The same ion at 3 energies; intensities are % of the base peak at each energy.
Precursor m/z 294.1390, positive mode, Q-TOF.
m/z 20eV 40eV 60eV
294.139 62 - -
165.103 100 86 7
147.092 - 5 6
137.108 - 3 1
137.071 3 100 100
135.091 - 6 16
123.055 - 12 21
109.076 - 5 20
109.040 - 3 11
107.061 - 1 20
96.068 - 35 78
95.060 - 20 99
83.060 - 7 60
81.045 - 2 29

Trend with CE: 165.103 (C9H13N2O+) dominant early, 137.071 (C7H9N2O+) dominant late.
Anyone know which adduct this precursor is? [M+H]+
Which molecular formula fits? C13H19N5OS
Annotated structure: CCc1nsc(NC2CCCOC2c2nccn2C)n1
